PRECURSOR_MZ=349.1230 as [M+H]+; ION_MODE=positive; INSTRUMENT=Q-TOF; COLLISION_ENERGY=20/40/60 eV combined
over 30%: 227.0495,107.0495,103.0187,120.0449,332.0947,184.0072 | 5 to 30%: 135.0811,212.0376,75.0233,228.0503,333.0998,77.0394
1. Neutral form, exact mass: 348.1144
2. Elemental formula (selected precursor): C17H21N2O4S+
3. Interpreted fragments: 120.0449 C7H6NO+, 107.0495 C7H7O+, 103.0187 C7H3O+
4. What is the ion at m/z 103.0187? C7H3O+
5. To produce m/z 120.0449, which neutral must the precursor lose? C10H15NO3S
6. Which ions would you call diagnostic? 107.0495 = hydroxybenzyl; 77.0394 = phenyl
7. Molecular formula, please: C17H20N2O4S
8. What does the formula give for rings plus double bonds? 9
9. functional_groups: amide; sulfonamide; benzene ring
10. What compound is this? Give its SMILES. CCOc1ccc(CN(C)S(=O)(=O)c2ccc(C(N)=O)cc2)cc1
11. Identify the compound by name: 4-{[(4-ethoxyphenyl)methyl](methyl)sulfamoyl}benzamide
